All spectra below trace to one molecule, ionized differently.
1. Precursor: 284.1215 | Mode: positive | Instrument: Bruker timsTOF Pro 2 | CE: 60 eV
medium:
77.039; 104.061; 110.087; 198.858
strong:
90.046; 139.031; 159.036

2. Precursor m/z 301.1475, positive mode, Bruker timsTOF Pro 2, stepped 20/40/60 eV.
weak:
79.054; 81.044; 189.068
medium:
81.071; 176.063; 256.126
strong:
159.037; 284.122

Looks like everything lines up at 300.1408 from 284.1215 as [M+H-NH3]+, 300.1402 from 301.1475 as [M+H]+ neutral.
What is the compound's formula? C13H18F2N4O2
Peak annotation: from the [M+H]+ precursor, 284.122 C13H16F2N3O2+, 256.126 C12H16F2N3O+, 176.063 C6H8F2N3O+, 159.037 C6H5F2N2O+, 81.071 C6H9+
Which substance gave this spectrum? N-[(1-carbamoylcyclopentyl)methyl]-5-(difluoromethyl)-1-methyl-1H-pyrazole-3-carboxamide
Enter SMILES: Cn1nc(C(=O)NCC2(C(N)=O)CCCC2)cc1C(F)F
